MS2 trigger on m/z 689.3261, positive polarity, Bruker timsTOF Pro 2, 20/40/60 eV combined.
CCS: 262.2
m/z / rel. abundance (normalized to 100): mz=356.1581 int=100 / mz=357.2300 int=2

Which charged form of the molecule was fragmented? [2M+Na]+. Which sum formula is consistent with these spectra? C17H23N3O4. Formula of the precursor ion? C34H46N6NaO8+. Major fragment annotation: 356.1581 C17H23N3NaO4+.
